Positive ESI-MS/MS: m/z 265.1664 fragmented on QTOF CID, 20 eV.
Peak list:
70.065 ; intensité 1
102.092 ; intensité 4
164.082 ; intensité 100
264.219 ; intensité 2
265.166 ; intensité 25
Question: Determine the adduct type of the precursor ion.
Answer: [M+H]+
Question: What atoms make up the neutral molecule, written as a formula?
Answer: C13H20N4O2
Question: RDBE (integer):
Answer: 6
Question: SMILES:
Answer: COC1(C)CN(C(=O)Nc2ccc(N(C)C)nc2)C1
